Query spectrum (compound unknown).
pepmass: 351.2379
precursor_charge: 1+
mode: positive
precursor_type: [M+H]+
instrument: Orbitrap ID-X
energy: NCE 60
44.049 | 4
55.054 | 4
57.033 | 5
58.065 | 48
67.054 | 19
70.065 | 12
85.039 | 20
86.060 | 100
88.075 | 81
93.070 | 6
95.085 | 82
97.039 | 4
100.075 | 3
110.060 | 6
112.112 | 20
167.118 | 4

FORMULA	C18H30N4O3
SMILES	CCc1onc(C)c1NC(=O)NCC1(N2CCOCC2)CCCCC1
